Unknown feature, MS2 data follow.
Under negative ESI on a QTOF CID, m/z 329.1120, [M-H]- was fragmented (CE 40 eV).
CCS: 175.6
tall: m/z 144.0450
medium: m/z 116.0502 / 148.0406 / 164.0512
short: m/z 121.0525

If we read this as [M-H]-, the neutral should be 329.1120 + 1.0073 = 330.1193 Da.
Formula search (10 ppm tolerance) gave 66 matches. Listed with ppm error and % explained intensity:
C15H17F3N2O3 +0.5 ppm, 100%
C13H14N8O3 +1.2 ppm, 100%
C11H16F2N8S +1.8 ppm, 100%
Fragments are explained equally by C15H17F3N2O3 and C13H14N8O3; identified formula C15H17F3N2O3 (+0.5 ppm, RDBE 7).
Here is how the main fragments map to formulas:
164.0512 C9H7FNO-, loss of C6H9F2NO2
148.0406 C8H6NO2-, loss of C7H10F3NO
144.0450 C9H6NO-, loss of C6H10F3NO2
121.0525 C7H7NO-, loss of C8H9F3NO2
116.0502 C8H6N-, loss of C7H10F3NO3
Assigned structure N1(C)CC(C(=O)Nc2ccc(C)cc2OCC(F)(F)F)CC1=O; molecular formula C15H17F3N2O3.
